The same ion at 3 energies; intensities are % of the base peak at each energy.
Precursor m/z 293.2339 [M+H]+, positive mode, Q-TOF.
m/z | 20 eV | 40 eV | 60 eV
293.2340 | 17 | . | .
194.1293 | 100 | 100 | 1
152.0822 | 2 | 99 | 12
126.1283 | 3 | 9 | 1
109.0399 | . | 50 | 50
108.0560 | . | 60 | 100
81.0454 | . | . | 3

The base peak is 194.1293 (C10H16N3O+) when the collision energy is low and 108.0560 (C5H6N3+) when it is high.
fragments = 194.1293 C10H16N3O+; 152.0822 C7H10N3O+; 109.0399 C5H5N2O+; 108.0560 C5H6N3+
formula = C16H28N4O
smiles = CCCN(CCN1CCCCCC1)C(=O)c1n[nH]cc1C
